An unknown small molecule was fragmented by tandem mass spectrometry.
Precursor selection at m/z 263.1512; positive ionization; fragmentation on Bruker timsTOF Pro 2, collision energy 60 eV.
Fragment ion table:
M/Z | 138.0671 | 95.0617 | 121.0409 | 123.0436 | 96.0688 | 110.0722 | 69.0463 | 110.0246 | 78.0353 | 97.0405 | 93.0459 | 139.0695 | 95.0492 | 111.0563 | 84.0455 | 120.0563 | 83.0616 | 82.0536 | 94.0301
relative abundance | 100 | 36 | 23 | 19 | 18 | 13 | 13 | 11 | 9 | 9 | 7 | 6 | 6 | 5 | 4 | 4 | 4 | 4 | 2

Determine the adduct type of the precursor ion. [M+H]+
Elemental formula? C13H18N4O2
Structure, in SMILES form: Cc1cc(C(=O)Nc2c(C)nn(C(C)C)c2C)no1
Record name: N-[3,5-dimethyl-1-(propan-2-yl)-1H-pyrazol-4-yl]-5-methyl-1,2-oxazole-3-carboxamide
